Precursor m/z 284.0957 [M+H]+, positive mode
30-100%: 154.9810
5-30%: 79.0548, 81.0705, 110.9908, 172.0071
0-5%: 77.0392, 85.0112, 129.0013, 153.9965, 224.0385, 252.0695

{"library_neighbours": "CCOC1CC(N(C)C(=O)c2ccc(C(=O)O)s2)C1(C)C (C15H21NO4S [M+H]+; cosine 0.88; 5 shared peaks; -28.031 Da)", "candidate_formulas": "C10H18FNO5S (-1.9 ppm), C13H17NO4S (+2.1 ppm), C6H12ClF2N9 (+4.2 ppm), C14H18FNS2 (+6.9 ppm); 27 CHNOPSFCl formulas within 10 ppm", "formula": "C13H17NO4S", "precursor_ion": "C13H18NO4S+", "groups": "carboxylic acid; amide; methoxy; thiophene", "smiles": "COCCC1(NC(=O)c2ccc(C(=O)O)s2)CCC1", "instrument": "Bruker timsTOF Pro 2", "collision_energy": "40 eV", "ccs": "164.1"}
